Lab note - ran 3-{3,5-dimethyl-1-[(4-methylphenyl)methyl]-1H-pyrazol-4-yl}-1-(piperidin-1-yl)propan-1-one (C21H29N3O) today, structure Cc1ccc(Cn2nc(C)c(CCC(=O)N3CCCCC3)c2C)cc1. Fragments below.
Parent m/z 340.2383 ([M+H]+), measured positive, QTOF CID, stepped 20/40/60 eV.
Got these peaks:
77.0391 0.10 "C6H5+"
79.0547 0.10 "C6H7+"
86.0969 0.02 "C5H12N+"
103.0552 0.07 "C8H7+"
105.0708 1.00 "C8H9+"
109.0768 0.02 "C6H9N2+"
236.1759 0.03 "C13H22N3O+"
340.2390 0.61 "C21H30N3O+"
CCS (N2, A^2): 190.7
